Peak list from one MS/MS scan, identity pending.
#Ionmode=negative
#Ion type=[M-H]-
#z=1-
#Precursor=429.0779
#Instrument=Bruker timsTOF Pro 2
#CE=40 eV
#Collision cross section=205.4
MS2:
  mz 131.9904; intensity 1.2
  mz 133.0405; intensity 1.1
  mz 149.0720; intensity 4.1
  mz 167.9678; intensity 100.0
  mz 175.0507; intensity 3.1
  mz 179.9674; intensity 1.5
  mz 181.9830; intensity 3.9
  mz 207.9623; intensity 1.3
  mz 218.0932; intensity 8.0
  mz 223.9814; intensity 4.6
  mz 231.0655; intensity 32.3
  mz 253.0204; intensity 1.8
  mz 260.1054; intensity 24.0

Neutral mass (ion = [M-H]-): 429.0779 + 1.0073 = 430.0852 Da.
Elemental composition C20H19ClN4O3S (-3.4 ppm, RDBE 13), picked from 318 formulas within 10 ppm.
Assign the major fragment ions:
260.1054 C13H14N3O3-, loss of C7H4ClNS
218.0932 C11H12N3O2-, loss of C9H6ClNOS
175.0507 C9H7N2O2-, loss of C11H11ClN2OS
167.9678 C7H3ClNS-, loss of C13H15N3O3
149.0720 C8H9N2O-, loss of C12H9ClN2O2S
Substructure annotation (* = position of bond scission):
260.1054 *C(=O)N(CC)CC(=O)Nc1ccc(NC(C)=O)cc1
175.0507 *C(=O)Nc1ccc(NC(C)=O)cc1
167.9678 *c1cc2c(Cl)cncc2s1
149.0720 *Nc1ccc(NC(C)=O)cc1
All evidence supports C20H19ClN4O3S with the connectivity CCN(CC(=O)Nc1ccc(NC(C)=O)cc1)C(=O)c1cc2c(Cl)cncc2s1.
Isomers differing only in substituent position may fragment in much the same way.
